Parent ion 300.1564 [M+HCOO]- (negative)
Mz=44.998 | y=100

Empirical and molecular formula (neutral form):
C12H21N3O3
Anyone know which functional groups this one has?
amide, urea, pyrrolidine
Structure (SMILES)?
CNC(=O)NCC(=O)N1CCC2(CCOCC2)C1
Which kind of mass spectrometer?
Orbitrap ID-X
CE:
60% (normalized)
